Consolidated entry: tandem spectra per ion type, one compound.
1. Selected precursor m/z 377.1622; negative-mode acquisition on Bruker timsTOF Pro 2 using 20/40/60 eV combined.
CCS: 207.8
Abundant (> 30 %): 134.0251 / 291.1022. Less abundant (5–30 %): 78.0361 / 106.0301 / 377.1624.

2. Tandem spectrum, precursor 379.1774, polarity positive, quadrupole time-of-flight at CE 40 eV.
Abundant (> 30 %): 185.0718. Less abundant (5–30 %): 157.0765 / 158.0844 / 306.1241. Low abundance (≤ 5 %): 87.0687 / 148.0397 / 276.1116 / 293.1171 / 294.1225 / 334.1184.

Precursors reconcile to 378.1695 from 377.1622 as [M-H]-, 378.1701 from 379.1774 as [M+H]+.
State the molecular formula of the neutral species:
C21H22N4O3
Main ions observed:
from the [M+H]+ precursor, 306.1241 C18H16N3O2+, 185.0718 C11H9N2O+, 158.0844 C10H10N2+, 157.0765 C10H9N2+
Q: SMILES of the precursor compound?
Cc1nc2ccc(C(=O)Nc3ccc(OCC(=O)N(C)C)cc3)cc2nc1C
Molecule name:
N-{4-[(dimethylcarbamoyl)methoxy]phenyl}-2,3-dimethylquinoxaline-6-carboxamide
